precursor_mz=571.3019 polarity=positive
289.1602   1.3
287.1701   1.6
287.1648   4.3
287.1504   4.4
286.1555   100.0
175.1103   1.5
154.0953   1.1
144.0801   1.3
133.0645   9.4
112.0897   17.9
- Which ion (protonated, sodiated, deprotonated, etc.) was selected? [2M+H]+
- Elemental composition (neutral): C16H19N3O2
- Proposed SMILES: Cc1n[nH]c(C)c1NC(=O)CC1CCOc2ccccc21
- MS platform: Bruker timsTOF Pro 2
- Collision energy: 40 eV
- Collision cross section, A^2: 233.2
